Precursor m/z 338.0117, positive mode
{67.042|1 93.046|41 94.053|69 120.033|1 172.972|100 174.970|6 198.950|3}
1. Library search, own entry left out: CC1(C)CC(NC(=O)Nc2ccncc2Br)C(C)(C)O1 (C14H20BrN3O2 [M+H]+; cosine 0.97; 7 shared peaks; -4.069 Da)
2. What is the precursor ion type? [M+H]+
3. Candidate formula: C11H11BrF3N3O
4. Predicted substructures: urea; pyridine; trifluoromethyl; aryl bromide
5. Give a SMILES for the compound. O=C(Nc1ccncc1Br)NC1(C(F)(F)F)CCC1
6. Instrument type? Bruker timsTOF Pro 2
7. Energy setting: 60 eV
8. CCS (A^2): 163.3
